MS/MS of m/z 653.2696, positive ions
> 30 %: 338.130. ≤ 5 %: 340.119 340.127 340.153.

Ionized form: [2M+Na]+
Best-fit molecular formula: C17H21N3OS
Instrument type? Bruker timsTOF Pro 2
Energy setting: 40 eV
